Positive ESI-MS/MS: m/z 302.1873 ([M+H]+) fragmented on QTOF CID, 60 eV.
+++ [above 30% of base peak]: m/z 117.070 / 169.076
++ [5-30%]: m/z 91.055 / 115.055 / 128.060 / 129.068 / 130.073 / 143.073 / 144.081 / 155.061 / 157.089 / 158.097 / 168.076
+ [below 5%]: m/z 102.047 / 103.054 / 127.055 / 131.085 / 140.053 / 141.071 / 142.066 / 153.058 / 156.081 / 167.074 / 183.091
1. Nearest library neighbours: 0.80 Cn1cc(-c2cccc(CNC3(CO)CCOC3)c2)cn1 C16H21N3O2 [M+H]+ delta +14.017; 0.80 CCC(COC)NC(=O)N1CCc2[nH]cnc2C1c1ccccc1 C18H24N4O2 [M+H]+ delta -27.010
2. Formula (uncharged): C17H23N3O2
3. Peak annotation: 169.076 C11H9N2+; 158.097 C11H12N+; 155.061 C10H7N2+; 144.081 C10H10N+; 143.073 C10H9N+; 117.070 C9H9+; 115.055 C9H7+; 91.055 C7H7+
4. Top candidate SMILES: c1nn(C)cc1-c1cc(C)ccc1CNCC1(O)CCOC1
5. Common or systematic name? 3-[({[4-methyl-2-(1-methyl-1H-pyrazol-4-yl)phenyl]methyl}amino)methyl]oxolan-3-ol
